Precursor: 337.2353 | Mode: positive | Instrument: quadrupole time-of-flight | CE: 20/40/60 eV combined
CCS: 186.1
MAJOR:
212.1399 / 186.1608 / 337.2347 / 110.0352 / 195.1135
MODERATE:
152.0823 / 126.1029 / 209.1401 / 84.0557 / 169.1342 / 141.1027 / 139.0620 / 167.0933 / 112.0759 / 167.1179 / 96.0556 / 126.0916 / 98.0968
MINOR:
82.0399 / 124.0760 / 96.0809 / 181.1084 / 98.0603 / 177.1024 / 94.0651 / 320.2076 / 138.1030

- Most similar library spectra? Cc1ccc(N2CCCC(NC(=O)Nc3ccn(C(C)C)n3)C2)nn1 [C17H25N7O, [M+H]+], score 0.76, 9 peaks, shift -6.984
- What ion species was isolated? [M+H]+
- Chemical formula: C16H28N6O2
- Deduced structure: CC(C)n1nccc1NC(=O)NCCCN1CCC(C(N)=O)CC1
